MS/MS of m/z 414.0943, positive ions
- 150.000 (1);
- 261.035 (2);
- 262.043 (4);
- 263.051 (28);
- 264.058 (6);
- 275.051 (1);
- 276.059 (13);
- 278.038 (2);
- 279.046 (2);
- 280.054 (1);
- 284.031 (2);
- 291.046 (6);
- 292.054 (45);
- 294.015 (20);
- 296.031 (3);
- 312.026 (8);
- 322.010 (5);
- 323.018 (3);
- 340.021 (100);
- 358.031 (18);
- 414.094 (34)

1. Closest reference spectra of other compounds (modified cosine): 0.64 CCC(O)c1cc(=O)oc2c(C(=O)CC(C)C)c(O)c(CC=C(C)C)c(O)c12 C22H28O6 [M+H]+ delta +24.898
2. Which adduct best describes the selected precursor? [M+H]+
3. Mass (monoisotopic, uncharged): 413.0868
4. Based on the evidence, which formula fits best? C20H19N3O3S2
5. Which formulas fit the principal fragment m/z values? 358.031 C16H12N3O3S2+; 340.021 C16H10N3O2S2+; 294.015 C15H8N3S2+; 292.054 C16H10N3OS+; 276.059 C16H10N3S+
6. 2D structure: CC(C)(C)S(=O)(=O)c1cc2c(Nc3ccc4scnc4c3)ccnc2cc1O
7. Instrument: Orbitrap ID-X
8. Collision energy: NCE 20/30/60 merged
